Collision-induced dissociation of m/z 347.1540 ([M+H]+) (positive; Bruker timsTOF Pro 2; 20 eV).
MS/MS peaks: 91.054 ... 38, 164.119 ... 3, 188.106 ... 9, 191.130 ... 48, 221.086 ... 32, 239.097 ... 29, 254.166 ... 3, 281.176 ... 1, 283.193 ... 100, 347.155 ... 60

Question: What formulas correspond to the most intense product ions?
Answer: 239.097 C10H15N4OS+, 221.086 C10H13N4S+, 191.130 C10H15N4+, 91.054 C7H7+
Question: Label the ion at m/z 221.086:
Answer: C10H13N4S+
Question: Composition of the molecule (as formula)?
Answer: C17H22N4O2S
Question: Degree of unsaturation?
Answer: 9
Question: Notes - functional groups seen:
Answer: sulfonamide, benzene ring, pyrrolidine
Question: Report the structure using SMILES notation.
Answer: Cc1n[nH]c(C2CN(S(=O)(=O)Cc3ccccc3)CC2C2CC2)n1
